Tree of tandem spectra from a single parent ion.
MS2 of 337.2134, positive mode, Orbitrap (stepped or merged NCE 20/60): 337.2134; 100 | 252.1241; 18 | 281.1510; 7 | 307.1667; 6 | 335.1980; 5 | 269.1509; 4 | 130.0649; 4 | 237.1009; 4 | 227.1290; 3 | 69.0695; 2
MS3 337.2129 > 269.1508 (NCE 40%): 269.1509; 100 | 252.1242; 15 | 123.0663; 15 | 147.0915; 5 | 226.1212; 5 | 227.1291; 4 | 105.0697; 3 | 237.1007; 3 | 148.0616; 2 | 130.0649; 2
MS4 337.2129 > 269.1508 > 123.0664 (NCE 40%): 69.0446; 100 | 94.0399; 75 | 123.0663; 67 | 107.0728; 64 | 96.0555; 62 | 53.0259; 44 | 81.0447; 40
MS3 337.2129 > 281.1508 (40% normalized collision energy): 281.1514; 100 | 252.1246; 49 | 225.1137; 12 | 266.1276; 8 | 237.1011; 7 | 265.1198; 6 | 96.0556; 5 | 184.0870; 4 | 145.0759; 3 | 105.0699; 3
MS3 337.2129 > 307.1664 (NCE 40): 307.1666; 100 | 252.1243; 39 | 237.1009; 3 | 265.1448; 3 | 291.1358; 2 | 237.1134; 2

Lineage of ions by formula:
C19H25N6+ -(C5H8)-> C14H17N6+
C19H25N6+ -(C4H8)-> C15H17N6+
C19H25N6+ -(C2H6)-> C17H19N6+
adduct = [M+H]+
formula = C19H24N6
smiles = Cc1ccc(Nc2nc(N3CCCCC3)nc3c2cnn3C)c(C)c1
